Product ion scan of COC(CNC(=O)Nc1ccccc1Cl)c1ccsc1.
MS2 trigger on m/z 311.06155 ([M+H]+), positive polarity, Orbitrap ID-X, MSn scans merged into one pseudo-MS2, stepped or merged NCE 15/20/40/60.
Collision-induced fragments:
44.97931 : 3
53.03851 : 4
55.05415 : 6
65.03844 : 19
66.04627 : 5
67.04151 : 11
82.06495 : 13
92.04933 : 5
93.05710 : 32
97.01047 : 32
99.02605 : 28
109.01045 : 3
126.03687 : 100
128.02600 : 6
279.03533 : 40
